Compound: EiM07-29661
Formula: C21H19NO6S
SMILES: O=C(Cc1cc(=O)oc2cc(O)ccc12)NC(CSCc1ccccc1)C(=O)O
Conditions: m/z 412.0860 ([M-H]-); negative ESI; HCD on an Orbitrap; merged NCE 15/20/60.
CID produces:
<Mz>201.0177 175.0386 123.0264 244.0596 145.0283 133.0284 147.0439 173.0229</Mz>
<rel>100 68 55 42 15 15 10 9</rel>
